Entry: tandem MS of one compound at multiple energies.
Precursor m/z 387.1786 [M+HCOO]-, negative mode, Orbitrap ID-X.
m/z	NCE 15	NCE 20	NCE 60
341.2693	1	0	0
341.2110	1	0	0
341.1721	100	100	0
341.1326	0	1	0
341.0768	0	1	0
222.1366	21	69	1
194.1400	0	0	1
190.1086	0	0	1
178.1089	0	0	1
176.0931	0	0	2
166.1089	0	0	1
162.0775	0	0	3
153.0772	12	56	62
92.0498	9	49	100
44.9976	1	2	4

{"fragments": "341.1721 C17H21N6O2-; 222.1366 C10H16N5O-", "formula": "C17H22N6O2", "smiles": "CN(C)c1nc(N2CCOCC2)ncc1NC(=O)Nc1ccccc1"}
